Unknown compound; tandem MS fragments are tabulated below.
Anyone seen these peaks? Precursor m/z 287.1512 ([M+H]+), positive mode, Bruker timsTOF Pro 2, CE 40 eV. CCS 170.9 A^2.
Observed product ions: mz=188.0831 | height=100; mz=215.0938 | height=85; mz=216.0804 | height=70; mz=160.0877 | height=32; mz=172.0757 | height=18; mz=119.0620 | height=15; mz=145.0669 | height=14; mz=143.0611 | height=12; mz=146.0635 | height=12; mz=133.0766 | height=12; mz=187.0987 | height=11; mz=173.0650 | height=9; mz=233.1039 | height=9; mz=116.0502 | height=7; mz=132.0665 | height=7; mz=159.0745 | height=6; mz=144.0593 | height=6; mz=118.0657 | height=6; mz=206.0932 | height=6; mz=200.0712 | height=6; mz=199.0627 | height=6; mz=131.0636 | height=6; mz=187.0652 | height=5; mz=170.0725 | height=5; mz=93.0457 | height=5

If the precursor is [M+H]+, then M = 287.1512 - 1.0073 = 286.1439 Da.
Neutral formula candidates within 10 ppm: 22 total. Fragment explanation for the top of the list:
C7H20ClFN8O +2.3 ppm, 53%
C13H23N2O3P -2.5 ppm, 71%
C15H18N4O2 +3.3 ppm, 75%
C10H19ClN8 +6.3 ppm, 59%
C8H15FN10O +8.7 ppm, 75%
Result: C15H18N4O2 (+3.3 ppm, RDBE 9). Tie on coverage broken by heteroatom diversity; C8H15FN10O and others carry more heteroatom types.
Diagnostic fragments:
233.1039 C11H13N4O2+, loss of C4H6
215.0938 C11H11N4O+, loss of C4H8O
188.0831 C10H10N3O+, loss of C5H9NO
187.0987 C10H11N4+, loss of C5H8O2
160.0877 C9H10N3+, loss of C6H9NO2
Annotated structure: 6-cyclopropyl-N-(cyclopropylmethyl)-1-methyl-3-oxo-1H,2H,3H-pyrazolo[3,4-b]pyridine-4-carboxamide (C15H18N4O2), Cn1[nH]c(=O)c2c(C(=O)NCC3CC3)cc(C3CC3)nc21
